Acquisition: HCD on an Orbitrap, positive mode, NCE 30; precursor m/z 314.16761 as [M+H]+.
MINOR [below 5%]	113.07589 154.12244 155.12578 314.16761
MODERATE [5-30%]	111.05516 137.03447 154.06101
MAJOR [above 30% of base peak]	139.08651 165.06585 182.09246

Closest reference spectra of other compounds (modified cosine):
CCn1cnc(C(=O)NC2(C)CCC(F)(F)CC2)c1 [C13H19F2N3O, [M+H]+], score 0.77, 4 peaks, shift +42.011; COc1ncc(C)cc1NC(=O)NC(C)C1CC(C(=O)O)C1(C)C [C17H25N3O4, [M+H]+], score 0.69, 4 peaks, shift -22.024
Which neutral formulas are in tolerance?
C15H21F2N3O2 (+0.5 ppm), C20H24ClN (+1.9 ppm), C10H19N9O3 (-2.4 ppm), C12H28ClN3O2S (+4.0 ppm), C13H26F2NO3P (-4.8 ppm); 15 CHNOPSFCl formulas within 5 ppm
Suggest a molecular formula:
C15H21F2N3O2
Tentative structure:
CCOc1cccc(NC(=O)NC2(C)CCC(F)(F)CC2)n1
